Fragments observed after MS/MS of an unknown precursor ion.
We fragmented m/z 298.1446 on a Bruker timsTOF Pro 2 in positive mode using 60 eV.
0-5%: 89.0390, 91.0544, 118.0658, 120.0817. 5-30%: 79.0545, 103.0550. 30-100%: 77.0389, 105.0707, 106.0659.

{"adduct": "[M+H]+", "formula": "C18H19NO3", "groups": "carboxylic acid, amide, benzene ring", "smiles": "Cc1cccc(CC(=O)Nc2ccc(CCC(=O)O)cc2)c1", "name": "3-{4-[2-(3-methylphenyl)acetamido]phenyl}propanoic acid"}
